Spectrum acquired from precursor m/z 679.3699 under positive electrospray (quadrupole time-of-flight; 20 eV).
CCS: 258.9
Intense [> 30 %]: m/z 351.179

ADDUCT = [2M+Na]+
FORMULA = C18H24N4O2
